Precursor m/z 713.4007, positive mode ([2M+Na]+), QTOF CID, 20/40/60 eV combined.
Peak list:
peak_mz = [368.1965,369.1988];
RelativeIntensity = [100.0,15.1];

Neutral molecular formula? C19H27N3O3. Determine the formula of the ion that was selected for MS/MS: C38H54N6NaO6+.
